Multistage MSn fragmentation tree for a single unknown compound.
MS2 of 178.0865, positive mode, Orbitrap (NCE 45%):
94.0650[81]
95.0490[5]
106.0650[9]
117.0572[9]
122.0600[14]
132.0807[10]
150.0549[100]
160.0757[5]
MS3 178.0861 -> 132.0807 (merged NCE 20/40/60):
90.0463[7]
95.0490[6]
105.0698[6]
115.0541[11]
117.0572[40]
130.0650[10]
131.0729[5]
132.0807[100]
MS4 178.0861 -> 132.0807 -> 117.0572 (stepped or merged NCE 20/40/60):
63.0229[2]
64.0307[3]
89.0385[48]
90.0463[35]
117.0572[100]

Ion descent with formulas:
C10H12NO2+ -(CH2O2)-> C9H10N+ -(CH3)-> C8H7N+
What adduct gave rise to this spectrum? [M+H]+
Predicted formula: C10H11NO2
Compound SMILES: O=C(O)c1cccc2c1CCCN2
